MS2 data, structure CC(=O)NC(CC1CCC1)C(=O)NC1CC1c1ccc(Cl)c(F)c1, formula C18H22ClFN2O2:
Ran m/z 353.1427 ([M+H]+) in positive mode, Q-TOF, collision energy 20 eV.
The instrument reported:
m/z,rel_int,Annotation
311.133,2.6,C16H21ClFN2O+
186.048,2.3,C9H10ClFN+
168.103,18.4,C9H14NO2+
140.107,100.0,C8H14NO+
99.094,3.3,
98.097,24.4,C6H12N+
